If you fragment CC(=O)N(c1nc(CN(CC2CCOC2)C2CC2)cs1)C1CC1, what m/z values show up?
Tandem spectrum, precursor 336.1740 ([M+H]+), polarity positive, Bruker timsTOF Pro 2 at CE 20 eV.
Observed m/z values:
Abundant (> 30 %): m/z 195.0594 [C9H11N2OS+]
Less abundant (5–30 %): m/z 153.0487 [C7H9N2S+], 197.0551, 266.1327 [C13H20N3OS+], 336.1747 [C17H26N3O2S+]
Low abundance (≤ 5 %): m/z 120.0682, 128.0171, 224.1219 [C11H18N3S+], 294.1638 [C15H24N3OS+]
